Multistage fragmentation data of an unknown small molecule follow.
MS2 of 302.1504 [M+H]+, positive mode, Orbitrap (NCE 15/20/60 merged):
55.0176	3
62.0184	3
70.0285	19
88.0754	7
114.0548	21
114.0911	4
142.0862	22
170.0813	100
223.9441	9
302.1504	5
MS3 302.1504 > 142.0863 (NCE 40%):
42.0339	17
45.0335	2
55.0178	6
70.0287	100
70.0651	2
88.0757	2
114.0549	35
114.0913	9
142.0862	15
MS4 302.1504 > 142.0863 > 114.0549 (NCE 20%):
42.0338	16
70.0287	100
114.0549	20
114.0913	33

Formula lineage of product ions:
C16H20N3O3+ -(C9H8N2O)-> C7H12NO2+ -(C2H4)-> C5H8NO2+
{"formula": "C16H19N3O3", "smiles": "Cc1ccccc1-c1noc(CCC(=O)N2CCOCC2)n1"}
